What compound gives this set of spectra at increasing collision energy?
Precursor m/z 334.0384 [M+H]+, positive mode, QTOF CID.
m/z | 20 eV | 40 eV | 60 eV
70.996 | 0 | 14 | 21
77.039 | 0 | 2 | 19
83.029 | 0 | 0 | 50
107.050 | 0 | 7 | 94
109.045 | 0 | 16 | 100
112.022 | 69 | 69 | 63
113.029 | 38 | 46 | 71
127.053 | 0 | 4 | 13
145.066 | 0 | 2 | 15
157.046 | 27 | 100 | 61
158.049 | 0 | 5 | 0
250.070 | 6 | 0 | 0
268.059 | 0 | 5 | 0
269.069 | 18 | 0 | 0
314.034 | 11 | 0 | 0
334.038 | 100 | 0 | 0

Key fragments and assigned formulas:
314.034 C13H13FNO3S2+, 157.046 C8H7F2O+, 113.029 C5H7NS+, 112.022 C5H6NS+, 77.039 C6H5+
Elemental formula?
C13H13F2NO3S2
Proposed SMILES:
Cc1nc(CS(=O)(=O)Cc2cccc(OC(F)F)c2)cs1
Identify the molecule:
4-({[3-(difluoromethoxy)phenyl]methanesulfonyl}methyl)-2-methyl-1,3-thiazole
